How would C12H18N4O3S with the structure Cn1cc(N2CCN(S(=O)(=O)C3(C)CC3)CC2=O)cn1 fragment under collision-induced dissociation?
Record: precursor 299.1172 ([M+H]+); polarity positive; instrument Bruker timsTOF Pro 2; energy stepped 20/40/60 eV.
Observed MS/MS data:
major: 299.1176 [C12H19N4O3S+]
moderate: 110.0716 [C5H8N3+] 152.1062 179.0927 [C8H11N4O+]
minor: 83.0608 [C4H7N2+] 96.0560 [C4H6N3+] 124.0875 [C6H10N3+] 180.1002
CCS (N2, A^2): 171.2
